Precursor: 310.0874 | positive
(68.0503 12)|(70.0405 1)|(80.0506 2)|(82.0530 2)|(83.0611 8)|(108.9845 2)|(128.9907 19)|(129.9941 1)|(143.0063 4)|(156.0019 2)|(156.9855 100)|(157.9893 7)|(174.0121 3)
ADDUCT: [M+H]+
CANDIDATE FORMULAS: C12H20ClNO4S (-0.1 ppm), C13H13ClFN5O (+2.8 ppm), C10H11N7O5 (-6.6 ppm); 54 CHNOPSFCl formulas within 10 ppm
FORMULA: C13H13ClFN5O
FRAGMENTS: 156.9855 C7H3ClFO+; 128.9907 C6H3ClF+; 83.0611 C4H7N2+; 68.0503 C4H6N+
SMILES: O=C(NC1CNCC1n1ccnn1)c1ccc(F)cc1Cl
NAME: 2-chloro-4-fluoro-N-[(3R,4S)-4-(1H-1,2,3-triazol-1-yl)pyrrolidin-3-yl]benzamide
INSTRUMENT: Bruker timsTOF Pro 2
COLLISION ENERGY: 40 eV
CCS: 167.0
